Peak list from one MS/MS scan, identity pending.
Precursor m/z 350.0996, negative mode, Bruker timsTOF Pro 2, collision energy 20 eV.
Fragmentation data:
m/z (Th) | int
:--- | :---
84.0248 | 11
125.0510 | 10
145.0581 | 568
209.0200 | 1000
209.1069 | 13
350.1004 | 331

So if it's [M-H]-, the molecule itself is 350.0996 + 1.0073 = 351.1069 Da.
formula_candidates=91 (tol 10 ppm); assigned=C13H19F2N3O4S; error=+1.3 ppm; rdbe=5
Major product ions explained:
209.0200 C6H7F2N2O2S-, loss of C7H11NO2
145.0581 C6H7F2N2-, loss of C7H11NO4S
This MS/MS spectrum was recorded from Cc1nn(C)c(S(=O)(=O)N2CCCC(C)C2C(=O)O)c1C(F)F, which has the formula C13H19F2N3O4S.
